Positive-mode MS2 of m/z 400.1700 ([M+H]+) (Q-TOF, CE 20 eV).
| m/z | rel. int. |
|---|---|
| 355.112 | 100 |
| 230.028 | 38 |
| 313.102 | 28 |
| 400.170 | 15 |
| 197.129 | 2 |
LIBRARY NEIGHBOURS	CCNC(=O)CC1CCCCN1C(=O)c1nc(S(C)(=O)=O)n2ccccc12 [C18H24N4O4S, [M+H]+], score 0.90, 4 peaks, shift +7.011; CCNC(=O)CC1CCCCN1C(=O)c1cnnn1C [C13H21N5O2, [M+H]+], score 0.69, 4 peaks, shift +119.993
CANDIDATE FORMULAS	C15H31Cl2N5OS (+0.2 ppm), C21H25N3O3S (+2.7 ppm), C14H26FN3O9 (-6.5 ppm); 109 CHNOPSFCl formulas within 10 ppm
FORMULA	C21H25N3O3S
FRAGMENTS	355.112 C19H19N2O3S+; 313.102 C17H17N2O2S+; 230.028 C12H8NO2S+
NEUTRAL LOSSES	C2H7N (dimethylamine or ethylamine) to 355.112
GROUPS	amide, benzene ring, piperidine, thiazole
SMILES	CCNC(=O)CC1CCCCN1C(=O)c1cnc(-c2ccc3c(c2)CCO3)s1
